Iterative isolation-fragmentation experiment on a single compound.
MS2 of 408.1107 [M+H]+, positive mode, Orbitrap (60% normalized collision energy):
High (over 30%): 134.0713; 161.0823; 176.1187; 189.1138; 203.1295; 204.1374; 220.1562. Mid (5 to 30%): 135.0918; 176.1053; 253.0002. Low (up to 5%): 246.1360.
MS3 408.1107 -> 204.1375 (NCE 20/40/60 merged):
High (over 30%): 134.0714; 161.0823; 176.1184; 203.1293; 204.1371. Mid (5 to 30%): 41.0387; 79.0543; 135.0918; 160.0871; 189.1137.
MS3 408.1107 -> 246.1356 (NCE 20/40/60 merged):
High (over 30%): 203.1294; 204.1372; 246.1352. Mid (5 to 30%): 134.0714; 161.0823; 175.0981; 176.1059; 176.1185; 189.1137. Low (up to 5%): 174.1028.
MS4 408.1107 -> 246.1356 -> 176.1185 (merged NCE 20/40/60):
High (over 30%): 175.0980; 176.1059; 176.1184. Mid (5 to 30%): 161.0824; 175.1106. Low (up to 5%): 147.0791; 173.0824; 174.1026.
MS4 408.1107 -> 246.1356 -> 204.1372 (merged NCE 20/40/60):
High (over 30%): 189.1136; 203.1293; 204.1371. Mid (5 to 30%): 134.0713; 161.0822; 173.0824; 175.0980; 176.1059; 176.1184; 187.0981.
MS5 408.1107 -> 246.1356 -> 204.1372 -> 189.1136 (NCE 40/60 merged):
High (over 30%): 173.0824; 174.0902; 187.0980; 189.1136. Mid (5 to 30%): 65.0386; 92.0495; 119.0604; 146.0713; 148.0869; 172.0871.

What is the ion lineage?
C17H20Cl2N7O+ -(C5H4Cl2N2)-> C12H16N5O+ -(C2H2N2O)-> C10H14N3+
C17H20Cl2N7O+ -(C5H4Cl2N2)-> C12H16N5O+ -(CNO)-> C11H16N4+ -(CH3)-> C10H13N4+
formula: C17H19Cl2N7O
smiles: c12c(C(C)C)cc(NNC(=O)Nc3cc(Cl)nc(Cl)c3)nc1n(C)nc2C
